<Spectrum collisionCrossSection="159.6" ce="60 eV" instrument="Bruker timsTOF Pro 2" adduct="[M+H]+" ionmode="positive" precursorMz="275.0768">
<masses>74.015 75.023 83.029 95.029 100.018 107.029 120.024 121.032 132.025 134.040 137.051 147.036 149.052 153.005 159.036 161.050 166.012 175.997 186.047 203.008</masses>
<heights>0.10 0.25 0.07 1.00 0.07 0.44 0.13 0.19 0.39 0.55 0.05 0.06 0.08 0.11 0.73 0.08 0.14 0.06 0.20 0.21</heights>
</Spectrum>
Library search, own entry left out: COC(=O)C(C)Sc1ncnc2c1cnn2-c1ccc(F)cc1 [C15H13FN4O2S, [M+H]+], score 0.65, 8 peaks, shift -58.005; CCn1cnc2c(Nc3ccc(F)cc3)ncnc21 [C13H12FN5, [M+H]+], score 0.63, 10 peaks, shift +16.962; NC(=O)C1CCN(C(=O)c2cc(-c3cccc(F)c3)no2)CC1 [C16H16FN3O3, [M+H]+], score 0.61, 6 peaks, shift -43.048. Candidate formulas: C13H11FN4S (+2.5 ppm), C9H19FO4S2 (-4.9 ppm), C7H13F3N4O2S (-5.9 ppm), C9H11FN4O5 (-6.7 ppm); 39 CHNOPSFCl formulas within 10 ppm. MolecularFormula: C13H11FN4S. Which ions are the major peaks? 95.029 C6H4F+, 75.023 C6H3+. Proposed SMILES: CCSc1ncnc2c1cnn2-c1ccc(F)cc1. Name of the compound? 4-(ethylsulfanyl)-1-(4-fluorophenyl)-1H-pyrazolo[3,4-d]pyrimidine.
